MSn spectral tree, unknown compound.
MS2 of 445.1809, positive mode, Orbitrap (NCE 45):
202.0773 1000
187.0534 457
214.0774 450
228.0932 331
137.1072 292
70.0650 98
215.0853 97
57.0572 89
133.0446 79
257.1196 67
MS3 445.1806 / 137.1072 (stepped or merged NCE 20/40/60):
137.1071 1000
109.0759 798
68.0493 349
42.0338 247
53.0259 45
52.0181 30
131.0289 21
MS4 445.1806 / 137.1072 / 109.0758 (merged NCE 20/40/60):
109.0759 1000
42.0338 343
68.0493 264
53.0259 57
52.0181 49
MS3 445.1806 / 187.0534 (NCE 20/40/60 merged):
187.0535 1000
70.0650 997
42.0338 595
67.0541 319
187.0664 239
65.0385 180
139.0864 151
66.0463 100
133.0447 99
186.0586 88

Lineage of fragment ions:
C21H26FN6O2S+, minus C14H15FN4 gives C7H11N2O2S+
1. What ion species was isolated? [M+H]+
2. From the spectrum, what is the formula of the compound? C21H25FN6O2S
3. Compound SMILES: CCn1nc(C)c(S(=O)(=O)N(C)C2CN(c3ccc(-c4ccc(F)cc4)nn3)C2)c1C
